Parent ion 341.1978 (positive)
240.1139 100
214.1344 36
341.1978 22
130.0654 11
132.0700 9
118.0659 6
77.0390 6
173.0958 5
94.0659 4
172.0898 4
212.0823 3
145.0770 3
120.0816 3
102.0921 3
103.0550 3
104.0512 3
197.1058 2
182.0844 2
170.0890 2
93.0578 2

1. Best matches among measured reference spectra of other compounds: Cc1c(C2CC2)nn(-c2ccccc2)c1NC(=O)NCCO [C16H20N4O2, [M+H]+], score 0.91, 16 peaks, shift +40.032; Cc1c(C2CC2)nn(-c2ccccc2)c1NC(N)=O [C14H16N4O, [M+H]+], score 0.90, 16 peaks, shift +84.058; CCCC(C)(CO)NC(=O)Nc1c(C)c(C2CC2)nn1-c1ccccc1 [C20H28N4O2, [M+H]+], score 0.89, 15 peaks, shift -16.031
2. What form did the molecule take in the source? [M+H]+
3. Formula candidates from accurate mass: C13H30Cl2N6 (-1.1 ppm), C19H24N4O2 (+1.8 ppm), C19H32OS2 (+3.1 ppm), C16H28ClF3N2 (+3.6 ppm), C15H30ClFN2O3 (-7.0 ppm); 37 CHNOPSFCl formulas within 10 ppm
4. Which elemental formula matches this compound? C19H24N4O2
5. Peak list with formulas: 240.1139 C14H14N3O+; 214.1344 C13H16N3+; 77.0390 C6H5+
6. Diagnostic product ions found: 77.0390 = phenyl
7. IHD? 10
8. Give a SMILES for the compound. Cc1c(C2CC2)nn(-c2ccccc2)c1NC(=O)NCC1(CO)CC1
9. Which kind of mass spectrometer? Bruker timsTOF Pro 2
10. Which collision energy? 20/40/60 eV combined
11. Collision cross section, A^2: 186.2
